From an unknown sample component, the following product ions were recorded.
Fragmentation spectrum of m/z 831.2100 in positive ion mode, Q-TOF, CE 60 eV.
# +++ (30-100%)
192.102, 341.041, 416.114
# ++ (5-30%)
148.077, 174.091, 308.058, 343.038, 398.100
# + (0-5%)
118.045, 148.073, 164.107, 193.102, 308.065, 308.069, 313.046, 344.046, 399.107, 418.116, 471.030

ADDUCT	[2M+H]+
FORMULA	C20H21N3O3S2
SMILES	O=C(NCCCO)c1ccc(CSc2nc3sc4c(c3c(=O)[nH]2)CCC4)cc1
